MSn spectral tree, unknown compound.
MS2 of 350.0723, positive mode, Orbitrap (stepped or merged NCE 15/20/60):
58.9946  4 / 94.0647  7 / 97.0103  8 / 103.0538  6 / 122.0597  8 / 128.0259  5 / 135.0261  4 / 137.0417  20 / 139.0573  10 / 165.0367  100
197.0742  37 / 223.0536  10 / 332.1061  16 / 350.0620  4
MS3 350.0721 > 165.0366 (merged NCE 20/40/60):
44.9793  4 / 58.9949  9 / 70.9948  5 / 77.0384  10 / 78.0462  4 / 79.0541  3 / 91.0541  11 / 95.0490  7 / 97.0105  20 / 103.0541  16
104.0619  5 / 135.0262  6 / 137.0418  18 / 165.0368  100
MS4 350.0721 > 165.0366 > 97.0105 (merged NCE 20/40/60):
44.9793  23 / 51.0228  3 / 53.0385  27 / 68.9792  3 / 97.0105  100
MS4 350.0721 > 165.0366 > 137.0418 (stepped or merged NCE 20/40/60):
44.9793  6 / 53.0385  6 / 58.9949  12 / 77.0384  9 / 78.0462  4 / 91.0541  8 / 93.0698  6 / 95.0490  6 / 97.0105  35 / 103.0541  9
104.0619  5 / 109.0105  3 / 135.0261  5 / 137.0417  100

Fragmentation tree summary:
C16H17ClN3O2S+ -(C7H8ClN3O)-> C9H9OS+ -(C4H4O)-> C5H5S+
C16H17ClN3O2S+ -(C7H8ClN3O)-> C9H9OS+ -(CO)-> C8H9S+
Adduct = [M+H]+
Formula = C16H16ClN3O2S
Smiles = O=C(NNC(=O)c1csc2c1CCCC2)Nc1cccc(Cl)c1
Name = N-(3-chlorophenyl)-2-(4,5,6,7-tetrahydro-1-benzothien-3-ylcarbonyl)hydrazinecarboxamide
